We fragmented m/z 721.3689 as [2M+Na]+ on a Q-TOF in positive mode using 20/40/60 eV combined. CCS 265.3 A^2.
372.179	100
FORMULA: C20H23N5O
FRAGMENTS: 372.179 C20H23N5NaO+
